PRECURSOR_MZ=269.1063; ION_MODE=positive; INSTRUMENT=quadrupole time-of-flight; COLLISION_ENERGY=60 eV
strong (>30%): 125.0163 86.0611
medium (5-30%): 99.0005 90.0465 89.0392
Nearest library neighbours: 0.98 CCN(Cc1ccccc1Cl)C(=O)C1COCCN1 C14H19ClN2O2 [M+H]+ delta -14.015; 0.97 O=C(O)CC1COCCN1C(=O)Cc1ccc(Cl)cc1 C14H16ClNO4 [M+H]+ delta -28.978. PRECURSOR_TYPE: [M+H]+. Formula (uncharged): C13H17ClN2O2. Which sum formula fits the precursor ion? C13H18ClN2O2+. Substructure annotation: amide, secondary amine, benzene ring, morpholine, aryl chloride. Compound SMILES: C(=O)(C1COCCN1)N(C)Cc1ccccc1Cl.
